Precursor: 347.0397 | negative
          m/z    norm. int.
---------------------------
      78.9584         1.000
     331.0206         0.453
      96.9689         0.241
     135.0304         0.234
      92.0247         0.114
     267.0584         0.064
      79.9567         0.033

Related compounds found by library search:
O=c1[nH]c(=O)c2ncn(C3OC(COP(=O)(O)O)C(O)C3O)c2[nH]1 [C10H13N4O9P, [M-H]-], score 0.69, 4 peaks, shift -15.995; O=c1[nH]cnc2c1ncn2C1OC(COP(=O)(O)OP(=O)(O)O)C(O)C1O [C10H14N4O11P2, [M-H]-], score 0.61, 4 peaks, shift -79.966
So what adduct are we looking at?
[M-H]-
What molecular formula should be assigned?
C10H13N4O8P
Precursor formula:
C10H12N4O8P-
Q: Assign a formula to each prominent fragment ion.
331.0206 C10H10N3O8P-, 96.9689 H2O4P-, 78.9584 O3P-
Structurally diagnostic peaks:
96.9689 = dihydrogen phosphate; 78.9584 = metaphosphate
Biosynthesis-based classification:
Carbohydrates / Nucleosides
Proposed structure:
[nH]1cnc(=O)c2ncn(C3OC(COP(=O)(O)O)C(O)C3O)c12
Library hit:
IMP
Known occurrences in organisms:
Homo sapiens, Caenorhabditis elegans, among others
MS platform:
Orbitrap ID-X
CE:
NCE 60
